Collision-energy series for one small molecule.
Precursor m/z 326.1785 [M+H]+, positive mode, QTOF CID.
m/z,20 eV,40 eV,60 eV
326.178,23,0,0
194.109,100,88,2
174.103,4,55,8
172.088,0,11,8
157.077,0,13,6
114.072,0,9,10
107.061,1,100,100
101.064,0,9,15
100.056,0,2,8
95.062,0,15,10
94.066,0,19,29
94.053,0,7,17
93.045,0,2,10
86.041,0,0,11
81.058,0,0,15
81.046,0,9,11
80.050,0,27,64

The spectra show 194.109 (C10H13FN3+) as the strongest signal at low energy, with 107.061 (C6H7N2+) taking its place at high energy.
FRAGMENTS: 194.109 C10H13FN3+, 174.103 C10H12N3+, 172.088 C10H10N3+, 157.077 C10H9N2+, 114.072 C6H9FN+, 107.061 C6H7N2+, 101.064 C5H8FN+, 95.062 C5H7N2+
FORMULA: C18H20FN5
SMILES: N#Cc1ccc(CNCC2CC(F)CN2Cc2ncccn2)cc1
